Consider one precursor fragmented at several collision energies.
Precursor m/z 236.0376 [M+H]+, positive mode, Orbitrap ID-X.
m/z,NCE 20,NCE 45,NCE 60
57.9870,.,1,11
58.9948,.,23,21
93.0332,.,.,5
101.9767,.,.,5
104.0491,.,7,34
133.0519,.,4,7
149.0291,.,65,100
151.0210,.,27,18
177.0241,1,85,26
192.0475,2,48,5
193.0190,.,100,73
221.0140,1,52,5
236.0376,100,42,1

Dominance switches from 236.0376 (C11H10NO3S+) to 149.0291 (C8H7NS+) across the collision energy range.
Peak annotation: 221.0140 C10H7NO3S+; 193.0190 C9H7NO2S+; 192.0475 C10H10NOS+; 177.0241 C9H7NOS+; 149.0291 C8H7NS+. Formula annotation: C11H9NO3S. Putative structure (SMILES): COc1ccc(-c2ncc(C(=O)O)s2)cc1.
